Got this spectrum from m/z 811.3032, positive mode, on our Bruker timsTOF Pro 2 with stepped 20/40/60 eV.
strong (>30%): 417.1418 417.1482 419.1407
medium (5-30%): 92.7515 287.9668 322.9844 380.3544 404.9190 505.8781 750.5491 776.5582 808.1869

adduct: [2M+Na]+
formula: C22H23ClN4O
